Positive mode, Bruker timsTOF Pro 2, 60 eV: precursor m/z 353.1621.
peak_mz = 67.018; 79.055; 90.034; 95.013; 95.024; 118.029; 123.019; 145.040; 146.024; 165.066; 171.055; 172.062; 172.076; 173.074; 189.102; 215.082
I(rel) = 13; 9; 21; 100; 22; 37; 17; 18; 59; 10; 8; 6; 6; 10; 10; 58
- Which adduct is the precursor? [M+H]+
- Elemental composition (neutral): C19H20N4O3
- SMILES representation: O=c1ccc(C(=O)Nc2cccc(-c3nc(C)c(C)o3)c2)nn1CCC
